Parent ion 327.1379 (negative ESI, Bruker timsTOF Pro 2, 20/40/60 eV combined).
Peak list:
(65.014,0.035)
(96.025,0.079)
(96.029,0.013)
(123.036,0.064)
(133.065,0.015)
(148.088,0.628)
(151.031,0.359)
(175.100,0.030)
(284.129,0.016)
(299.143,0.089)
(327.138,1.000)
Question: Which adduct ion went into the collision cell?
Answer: [M-H]-
Question: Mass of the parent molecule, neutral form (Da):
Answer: 328.1448
Question: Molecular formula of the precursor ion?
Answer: C16H16FN6O-
Question: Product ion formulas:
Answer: 299.143 C15H16FN6-, 151.031 C7H4FN2O-, 123.036 C6H4FN2-, 96.025 C5H3FN-
Question: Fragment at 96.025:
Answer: C5H3FN-
Question: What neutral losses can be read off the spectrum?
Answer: CO (carbon monoxide) to 299.143
Question: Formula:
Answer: C16H17FN6O
Question: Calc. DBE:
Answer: 11
Question: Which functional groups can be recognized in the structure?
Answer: amide, pyridine, pyrimidine, aryl fluoride
Question: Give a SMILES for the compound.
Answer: CC(C)(C)c1cc(C(=O)NCc2ccnc(F)c2)nc2ncnn12
Question: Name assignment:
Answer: 7-tert-butyl-N-[(2-fluoropyridin-4-yl)methyl]-[1,2,4]triazolo[1,5-a]pyrimidine-5-carboxamide
